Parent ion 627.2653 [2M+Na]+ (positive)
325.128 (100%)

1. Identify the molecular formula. C15H18N4O3
2. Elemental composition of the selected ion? C30H36N8NaO6+
3. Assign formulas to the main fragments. 325.128 C15H18N4NaO3+
4. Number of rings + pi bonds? 9
5. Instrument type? Bruker timsTOF Pro 2
6. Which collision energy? 20 eV
7. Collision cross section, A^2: 245.6
